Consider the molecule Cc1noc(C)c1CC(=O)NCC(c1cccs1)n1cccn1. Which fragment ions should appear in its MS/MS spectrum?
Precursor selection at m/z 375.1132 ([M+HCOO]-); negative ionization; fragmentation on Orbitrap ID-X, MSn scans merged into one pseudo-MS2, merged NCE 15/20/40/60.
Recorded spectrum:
MAJOR (over 30%) | 44.9977 67.0300 [C3H3N2-] 82.9959 [C4H3S-] 163.0336 [C8H7N2S-] 329.1077 [C16H17N4O2S-]
MODERATE (5 to 30%) | 41.9983 [CNO-] 94.9960 [C5H3S-] 153.0669 [C7H9N2O2-]
MINOR (up to 5%) | 69.0344 79.0300 [C4H3N2-] 110.0611 [C6H8NO-]
